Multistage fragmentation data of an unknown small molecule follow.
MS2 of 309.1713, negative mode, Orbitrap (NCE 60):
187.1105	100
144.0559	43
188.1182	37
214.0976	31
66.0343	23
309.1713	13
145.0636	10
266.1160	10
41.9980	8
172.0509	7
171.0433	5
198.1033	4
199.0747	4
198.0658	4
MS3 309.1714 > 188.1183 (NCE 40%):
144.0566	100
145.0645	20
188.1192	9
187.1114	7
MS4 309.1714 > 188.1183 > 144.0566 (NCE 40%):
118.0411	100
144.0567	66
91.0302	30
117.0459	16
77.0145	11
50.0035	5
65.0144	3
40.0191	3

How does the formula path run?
C18H21N4O- -(C7H7NO)-> C11H14N3- -(C3H8)-> C8H6N3-
1. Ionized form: [M-H]-
2. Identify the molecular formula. C18H22N4O
3. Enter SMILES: [nH]1c(CC(C)C)nc2ccc(NC(=O)C(C)n3cccc3)cc12
